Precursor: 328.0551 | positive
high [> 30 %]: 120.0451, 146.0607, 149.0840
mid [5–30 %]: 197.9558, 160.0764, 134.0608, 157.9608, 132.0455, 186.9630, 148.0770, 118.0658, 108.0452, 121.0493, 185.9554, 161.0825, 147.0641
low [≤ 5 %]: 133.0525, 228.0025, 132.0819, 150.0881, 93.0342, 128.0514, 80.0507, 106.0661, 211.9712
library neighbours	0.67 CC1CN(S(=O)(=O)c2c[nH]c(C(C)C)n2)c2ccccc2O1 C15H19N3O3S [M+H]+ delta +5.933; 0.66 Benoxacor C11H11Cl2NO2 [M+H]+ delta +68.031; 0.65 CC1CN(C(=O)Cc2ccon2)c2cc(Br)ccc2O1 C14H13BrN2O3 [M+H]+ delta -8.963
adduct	[M+H]+
neutral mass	327.0470
formula	C14H18BrNO3
fragments	197.9558 C7H5BrNO+; 149.0840 C9H11NO+; 146.0607 C9H8NO+
name	1-(7-bromo-2-methyl-3,4-dihydro-2H-1,4-benzoxazin-4-yl)-2-(propan-2-yloxy)ethan-1-one
smiles	CC(C)OCC(=O)N1CC(C)Oc2cc(Br)ccc21
instrument	Bruker timsTOF Pro 2
collision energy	60 eV
ccs	168.8
